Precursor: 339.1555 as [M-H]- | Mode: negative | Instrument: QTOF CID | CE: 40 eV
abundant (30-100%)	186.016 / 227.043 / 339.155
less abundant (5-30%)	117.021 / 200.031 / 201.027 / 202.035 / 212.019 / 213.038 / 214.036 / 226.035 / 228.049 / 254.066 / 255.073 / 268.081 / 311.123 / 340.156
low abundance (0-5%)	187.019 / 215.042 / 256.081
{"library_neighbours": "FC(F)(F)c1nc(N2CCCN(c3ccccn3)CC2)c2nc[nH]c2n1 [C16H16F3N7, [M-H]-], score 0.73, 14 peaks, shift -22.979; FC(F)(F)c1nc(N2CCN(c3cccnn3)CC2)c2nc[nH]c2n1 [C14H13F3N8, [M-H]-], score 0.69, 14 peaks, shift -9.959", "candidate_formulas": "C18H29O2PS (+0.6 ppm), C14H26F2N2O3S (-1.3 ppm), C15H19F3N6 (+1.3 ppm), C16H24N2O6 (-1.9 ppm), C12H23F3N6S (-8.6 ppm); 49 CHNOPSFCl formulas within 10 ppm", "formula": "C15H19F3N6", "fragments": "254.066 C10H7F3N5-, 213.038 C8H4F3N4-, 212.019 C7HF3N5-", "smiles": "FC(F)(F)c1nc(N2CCCC2CN2CCCC2)c2nc[nH]c2n1"}
